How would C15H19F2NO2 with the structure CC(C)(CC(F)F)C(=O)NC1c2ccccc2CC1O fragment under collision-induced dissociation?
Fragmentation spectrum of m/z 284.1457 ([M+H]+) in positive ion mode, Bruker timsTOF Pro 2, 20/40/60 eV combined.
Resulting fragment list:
152.089/40.3
133.065/100.0
132.082/19.1
115.055/10.8
105.070/31.4
103.055/10.1
79.054/13.2
77.039/12.1
Collision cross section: 158.8
